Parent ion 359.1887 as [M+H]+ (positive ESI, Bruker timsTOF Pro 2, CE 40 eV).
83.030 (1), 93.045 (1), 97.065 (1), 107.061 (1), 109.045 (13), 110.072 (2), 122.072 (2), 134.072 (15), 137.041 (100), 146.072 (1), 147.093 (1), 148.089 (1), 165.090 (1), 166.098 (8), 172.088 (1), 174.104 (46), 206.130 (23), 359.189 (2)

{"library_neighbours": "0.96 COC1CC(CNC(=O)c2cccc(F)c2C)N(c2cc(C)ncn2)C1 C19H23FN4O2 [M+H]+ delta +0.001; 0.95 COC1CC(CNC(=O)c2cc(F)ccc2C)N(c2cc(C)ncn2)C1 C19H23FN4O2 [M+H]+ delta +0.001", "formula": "C19H23FN4O2", "fragments": "137.041 C8H6FO+, 134.072 C7H8N3+, 109.045 C7H6F+", "rdbe": "10", "smiles": "COC1CC(CNC(=O)c2ccc(F)c(C)c2)N(c2cc(C)ncn2)C1"}
